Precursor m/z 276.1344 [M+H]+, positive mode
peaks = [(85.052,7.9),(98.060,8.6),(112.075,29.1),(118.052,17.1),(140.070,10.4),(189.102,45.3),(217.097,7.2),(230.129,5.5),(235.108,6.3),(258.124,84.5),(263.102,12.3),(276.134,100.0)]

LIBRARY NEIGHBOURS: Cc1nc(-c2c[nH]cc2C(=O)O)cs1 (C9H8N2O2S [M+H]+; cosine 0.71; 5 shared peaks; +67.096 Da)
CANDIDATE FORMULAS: C14H17N3O3 (+0.5 ppm), C6H19ClFN7O2 (-0.6 ppm), C11H21ClF3NO (+2.7 ppm), C10H21F3NO2P (+3.4 ppm), C11H18FN3O4 (-3.7 ppm); 9 CHNOPSFCl formulas within 5 ppm
FORMULA: C14H17N3O3
FRAGMENTS: 258.124 C14H16N3O2+; 189.102 C11H13N2O+; 140.070 C7H10NO2+; 118.052 C7H6N2+; 112.075 C6H10NO+
NEUTRAL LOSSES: H2O (water) to 258.124
NAME: N-methyl-5-{7-oxa-4-azaspiro[2.5]octane-4-carbonyl}pyridine-2-carboxamide
SMILES: CNC(=O)c1ccc(C(=O)N2CCOCC23CC3)cn1
INSTRUMENT: Orbitrap ID-X, MSn scans merged into one pseudo-MS2
COLLISION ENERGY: merged NCE 20/30/40/60
